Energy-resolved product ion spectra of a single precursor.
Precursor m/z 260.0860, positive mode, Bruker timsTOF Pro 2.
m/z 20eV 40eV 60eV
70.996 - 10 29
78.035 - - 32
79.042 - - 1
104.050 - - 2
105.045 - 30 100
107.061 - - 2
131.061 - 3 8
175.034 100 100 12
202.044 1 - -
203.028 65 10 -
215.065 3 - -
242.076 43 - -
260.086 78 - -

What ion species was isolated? [M+H]+. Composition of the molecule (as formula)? C13H13N3OS. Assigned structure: C=CCNC(=O)Cc1csc(-c2ccccn2)n1.
